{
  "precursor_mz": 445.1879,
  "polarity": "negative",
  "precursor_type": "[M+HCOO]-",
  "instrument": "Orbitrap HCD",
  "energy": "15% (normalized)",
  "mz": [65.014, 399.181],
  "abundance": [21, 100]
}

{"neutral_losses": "CH2O2 (formic acid from the adduct) to 399.181", "formula": "C24H24N4O2", "smiles": "Cc1[nH]nc2c1C(c1cc(CO)cc(-c3ccccc3)c1)(C(C)C)C(C#N)=C(N)O2", "name": "SHIN1"}
